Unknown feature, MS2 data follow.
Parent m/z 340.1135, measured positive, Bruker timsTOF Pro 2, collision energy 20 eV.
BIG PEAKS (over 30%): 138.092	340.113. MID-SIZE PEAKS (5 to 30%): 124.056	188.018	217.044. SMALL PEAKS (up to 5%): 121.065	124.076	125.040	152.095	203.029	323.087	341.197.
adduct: [M+H]+
neutral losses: H3N (ammonia) to 323.087
formula: C15H18FN3O3S
smiles: NS(=O)(=O)c1ccc(CNCc2noc3c2CCCC3)c(F)c1
